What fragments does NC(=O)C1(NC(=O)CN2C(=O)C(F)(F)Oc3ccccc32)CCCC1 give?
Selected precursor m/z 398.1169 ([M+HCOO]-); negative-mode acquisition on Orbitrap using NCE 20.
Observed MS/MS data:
153.066=68 [C7H9N2O2-], 268.109=28 [C15H14N3O2-], 302.114=40 [C15H16N3O4-], 308.121=31 [C15H16F2N3O2-], 334.101=465 [C16H14F2N3O3-], 352.111=1000 [C16H16F2N3O4-]
